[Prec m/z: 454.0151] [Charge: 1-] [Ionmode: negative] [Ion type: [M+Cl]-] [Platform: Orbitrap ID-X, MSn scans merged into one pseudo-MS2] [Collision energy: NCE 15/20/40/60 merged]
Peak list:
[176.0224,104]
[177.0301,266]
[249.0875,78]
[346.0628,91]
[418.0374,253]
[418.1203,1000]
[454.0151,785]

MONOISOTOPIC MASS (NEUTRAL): 419.0473. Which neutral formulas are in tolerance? C20H11Cl2N7 (+1.0 ppm), C17H16F3NO4S2 (-3.8 ppm), C16H19Cl2N3O4S (-3.9 ppm), C11H16Cl2F5N3O4 (+4.5 ppm); 133 CHNOPSFCl formulas within 5 ppm. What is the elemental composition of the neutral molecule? C16H19Cl2N3O4S. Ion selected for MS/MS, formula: C16H19Cl3N3O4S-. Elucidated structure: CS(=O)(=O)N1CCN(C(=O)CNC(=O)C=Cc2ccc(Cl)c(Cl)c2)CC1.
